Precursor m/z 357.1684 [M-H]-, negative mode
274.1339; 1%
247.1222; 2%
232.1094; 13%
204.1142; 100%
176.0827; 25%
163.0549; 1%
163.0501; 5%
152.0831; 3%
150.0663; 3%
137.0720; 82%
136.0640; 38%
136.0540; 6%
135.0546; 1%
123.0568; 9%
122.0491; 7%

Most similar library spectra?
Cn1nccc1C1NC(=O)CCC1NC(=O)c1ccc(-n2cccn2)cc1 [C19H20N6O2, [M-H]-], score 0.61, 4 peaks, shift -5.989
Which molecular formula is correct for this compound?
C17H22N6O3
Structure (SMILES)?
CCc1cc(O)nc(CN2CCCC2c2nc(C(=O)NC3CC3)no2)n1
Instrument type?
Bruker timsTOF Pro 2
CE:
40 eV
CCS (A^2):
186.4
